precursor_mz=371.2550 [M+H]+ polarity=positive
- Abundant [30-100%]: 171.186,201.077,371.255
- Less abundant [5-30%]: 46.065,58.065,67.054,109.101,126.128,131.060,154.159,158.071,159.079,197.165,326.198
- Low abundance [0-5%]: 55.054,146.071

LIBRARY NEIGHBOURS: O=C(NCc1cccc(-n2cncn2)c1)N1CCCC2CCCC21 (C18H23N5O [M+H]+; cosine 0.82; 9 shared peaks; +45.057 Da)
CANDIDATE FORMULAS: C16H35FN2O6 (-0.5 ppm), C20H30N6O (-1.0 ppm), C17H36F2N2O2S (+3.2 ppm); 14 CHNOPSFCl formulas within 5 ppm
FORMULA: C20H30N6O
NEUTRAL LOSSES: C2H7N (dimethylamine or ethylamine) to 326.198
GROUPS: tertiary amine, urea, pyridine, imidazole
SMILES: CN(C)C(CNC(=O)NCc1ccc(-n2ccnc2)nc1)C1CCCCC1
INSTRUMENT: Orbitrap ID-X
COLLISION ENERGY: stepped or merged NCE 20/30/60
